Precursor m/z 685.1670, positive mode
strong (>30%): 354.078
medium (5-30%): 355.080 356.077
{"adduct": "[2M+Na]+", "neutral_mass": "331.0878", "formula": "C17H17NO4S", "precursor_ion": "C34H34N2NaO8S2+", "smiles": "C=CCN(c1ccccc1)S(=O)(=O)c1ccc2c(c1)OCCO2", "instrument": "Bruker timsTOF Pro 2", "collision_energy": "stepped 20/40/60 eV", "ccs": "261.9"}
